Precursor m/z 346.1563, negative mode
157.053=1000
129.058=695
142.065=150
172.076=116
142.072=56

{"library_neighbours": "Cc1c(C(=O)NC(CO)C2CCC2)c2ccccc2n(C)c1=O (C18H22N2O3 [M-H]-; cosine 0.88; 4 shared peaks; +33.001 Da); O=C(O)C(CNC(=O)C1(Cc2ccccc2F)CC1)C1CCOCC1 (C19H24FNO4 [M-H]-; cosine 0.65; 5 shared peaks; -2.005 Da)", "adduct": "[M-H]-", "neutral_mass": "347.1634", "candidate_formulas": "C14H26F4NO2P (-0.4 ppm), C21H21N3O2 (+0.6 ppm), C10H26FN5O5S (-0.8 ppm), C16H19F2N7 (-9.9 ppm); 52 CHNOPSFCl formulas within 10 ppm", "formula": "C21H21N3O2", "precursor_ion": "C21H20N3O2-", "smiles": "Cc1c(C(=O)NCC2CC2c2cccnc2)c2ccccc2n(C)c1=O", "instrument": "Bruker timsTOF Pro 2", "collision_energy": "60 eV", "ccs": "189.6"}
